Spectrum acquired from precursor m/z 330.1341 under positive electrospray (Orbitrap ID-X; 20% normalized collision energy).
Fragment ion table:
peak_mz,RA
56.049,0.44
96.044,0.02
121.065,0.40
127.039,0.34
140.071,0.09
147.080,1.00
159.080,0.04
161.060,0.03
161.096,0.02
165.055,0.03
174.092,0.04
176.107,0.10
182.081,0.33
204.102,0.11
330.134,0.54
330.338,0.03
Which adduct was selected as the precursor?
[M+H]+
Elemental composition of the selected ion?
C18H20NO5+
Neutral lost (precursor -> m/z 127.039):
C12H13NO2
State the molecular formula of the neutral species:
C18H19NO5
Unsaturation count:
10
Give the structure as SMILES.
c1(CC(=O)N2CC(Oc3cc(C)oc(=O)c3)C2)ccccc1OC
